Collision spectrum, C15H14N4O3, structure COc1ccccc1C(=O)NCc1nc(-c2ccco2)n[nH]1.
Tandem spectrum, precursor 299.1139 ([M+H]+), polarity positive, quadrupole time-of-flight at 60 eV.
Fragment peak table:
BEGIN PEAKS
m_z:77.040, h:100, ann:C6H5+;
m_z:79.055, h:6, ann:C6H7+;
m_z:92.027, h:64;
m_z:94.030, h:3;
m_z:105.034, h:9, ann:C7H5O+;
m_z:120.021, h:11;
m_z:135.045, h:78, ann:C8H7O2+
END PEAKS
